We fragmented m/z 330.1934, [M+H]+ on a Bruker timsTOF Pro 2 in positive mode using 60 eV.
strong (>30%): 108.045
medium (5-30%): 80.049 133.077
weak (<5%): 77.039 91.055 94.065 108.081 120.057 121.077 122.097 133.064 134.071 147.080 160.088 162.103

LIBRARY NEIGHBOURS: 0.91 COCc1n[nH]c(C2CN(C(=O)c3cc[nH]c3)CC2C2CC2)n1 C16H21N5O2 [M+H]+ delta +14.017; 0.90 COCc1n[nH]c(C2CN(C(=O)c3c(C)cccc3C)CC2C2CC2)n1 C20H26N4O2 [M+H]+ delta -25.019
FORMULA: C17H23N5O2
SMILES: COCc1n[nH]c(C2CN(C(=O)c3cc[nH]c3C)CC2C2CC2)n1
